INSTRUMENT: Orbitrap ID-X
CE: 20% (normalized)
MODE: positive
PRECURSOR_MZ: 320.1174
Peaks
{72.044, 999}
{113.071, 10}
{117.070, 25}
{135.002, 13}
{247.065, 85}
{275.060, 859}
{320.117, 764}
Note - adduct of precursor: [M+H]+
Mass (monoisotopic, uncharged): 319.1103
Assigned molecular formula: C14H17N5O2S
Top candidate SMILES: C(=O)(N(C)C)N1CCN(C(=O)c2ncnc3ccsc23)CC1
